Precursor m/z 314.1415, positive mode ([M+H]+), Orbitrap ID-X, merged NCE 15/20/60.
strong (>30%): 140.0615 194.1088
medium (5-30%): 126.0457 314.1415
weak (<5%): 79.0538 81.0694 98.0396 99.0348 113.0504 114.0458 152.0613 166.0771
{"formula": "C16H16FN5O", "groups": "aniline nitrogen; nitrile; pyridine; piperidine; pyrimidine; aryl fluoride", "smiles": "N#Cc1ccnc(OCC2CCCN(c3ncc(F)cn3)C2)c1"}
